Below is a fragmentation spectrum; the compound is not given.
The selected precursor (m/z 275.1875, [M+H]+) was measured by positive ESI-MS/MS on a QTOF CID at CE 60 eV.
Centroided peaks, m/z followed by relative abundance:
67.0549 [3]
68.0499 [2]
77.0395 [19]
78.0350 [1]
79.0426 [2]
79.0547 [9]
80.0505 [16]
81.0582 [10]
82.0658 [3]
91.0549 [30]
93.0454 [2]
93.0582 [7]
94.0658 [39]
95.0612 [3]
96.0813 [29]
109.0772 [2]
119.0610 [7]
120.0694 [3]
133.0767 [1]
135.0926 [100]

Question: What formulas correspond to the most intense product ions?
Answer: 135.0926 C8H11N2+, 96.0813 C6H10N+, 94.0658 C6H8N+, 91.0549 C7H7+, 77.0395 C6H5+
Question: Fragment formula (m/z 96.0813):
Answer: C6H10N+
Question: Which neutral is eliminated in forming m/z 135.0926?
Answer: C7H12N2O
Question: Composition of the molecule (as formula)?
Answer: C15H22N4O
Question: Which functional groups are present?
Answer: amide; secondary amine; pyrrolidine; pyrazole
Question: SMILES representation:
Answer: Cn1nc(CNC(=O)C23CCC2CNC3)cc1C1CC1
Question: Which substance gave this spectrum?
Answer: rac-(1R,5R)-N-[(5-cyclopropyl-1-methyl-1H-pyrazol-3-yl)methyl]-3-azabicyclo[3.2.0]heptane-1-carboxamide
